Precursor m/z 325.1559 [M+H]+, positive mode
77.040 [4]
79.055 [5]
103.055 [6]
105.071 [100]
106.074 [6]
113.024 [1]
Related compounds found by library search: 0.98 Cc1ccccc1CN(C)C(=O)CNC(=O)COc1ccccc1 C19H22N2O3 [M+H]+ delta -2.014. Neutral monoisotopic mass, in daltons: 324.1474. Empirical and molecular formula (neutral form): C19H20N2O3. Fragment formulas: 105.071 C8H9+, 103.055 C8H7+, 79.055 C6H7+, 77.040 C6H5+. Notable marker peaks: 77.040 = phenyl. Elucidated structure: Cc1cccc(CN(Cc2ccccn2)C(=O)C2CC2C(=O)O)c1. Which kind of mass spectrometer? Bruker timsTOF Pro 2. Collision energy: 40 eV. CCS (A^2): 176.3.
